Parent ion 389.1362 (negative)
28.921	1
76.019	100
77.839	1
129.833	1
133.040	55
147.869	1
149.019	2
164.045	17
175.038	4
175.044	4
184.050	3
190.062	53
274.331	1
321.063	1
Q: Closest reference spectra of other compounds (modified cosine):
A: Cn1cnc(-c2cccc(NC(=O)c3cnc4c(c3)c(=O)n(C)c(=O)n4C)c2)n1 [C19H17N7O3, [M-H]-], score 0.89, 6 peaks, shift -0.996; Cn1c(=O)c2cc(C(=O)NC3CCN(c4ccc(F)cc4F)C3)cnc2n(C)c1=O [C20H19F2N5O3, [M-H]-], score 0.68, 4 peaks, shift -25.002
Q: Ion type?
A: [M-H]-
Q: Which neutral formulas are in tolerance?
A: C20H18N6O3 (-1.4 ppm), C14H32Cl2N4S2 (-2.7 ppm), C14H29Cl2FN4OS (+3.0 ppm), C14H24Cl2N8O (-3.9 ppm), C15H24F2N6S2 (-9.5 ppm); 136 CHNOPSFCl formulas within 10 ppm
Q: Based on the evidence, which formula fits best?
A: C20H18N6O3
Q: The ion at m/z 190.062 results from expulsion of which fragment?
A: C11H9N3O
Q: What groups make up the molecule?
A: amide, benzene ring, pyridine, imidazole, pyrimidine
Q: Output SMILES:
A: Cn1ccnc1-c1cccc(NC(=O)c2cnc3c(c2)c(=O)n(C)c(=O)n3C)c1
Q: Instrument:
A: Bruker timsTOF Pro 2
Q: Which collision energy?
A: 60 eV
Q: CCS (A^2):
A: 209.0
